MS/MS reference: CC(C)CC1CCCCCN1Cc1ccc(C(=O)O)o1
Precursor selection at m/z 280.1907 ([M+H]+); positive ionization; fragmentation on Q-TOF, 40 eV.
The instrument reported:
Abundant at m/z 97.0291, 125.0238.
Less abundant at m/z 79.0186.
Low abundance at m/z 69.0341, 81.0338, 98.0976, 154.1594.
CCS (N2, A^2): 167.6
